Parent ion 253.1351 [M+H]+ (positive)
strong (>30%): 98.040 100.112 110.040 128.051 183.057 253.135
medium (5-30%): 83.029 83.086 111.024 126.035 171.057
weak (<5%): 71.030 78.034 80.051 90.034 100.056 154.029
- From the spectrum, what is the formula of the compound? C13H17FN2O2
- Which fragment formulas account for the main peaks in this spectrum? 110.040 C6H5FN+; 100.112 C6H14N+; 83.086 C6H11+
- Translate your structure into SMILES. CC(C)C(C)(O)CNc1nc2ccc(F)cc2o1
- Instrument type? Bruker timsTOF Pro 2
- Collision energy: stepped 20/40/60 eV
- Collision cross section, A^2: 156.8
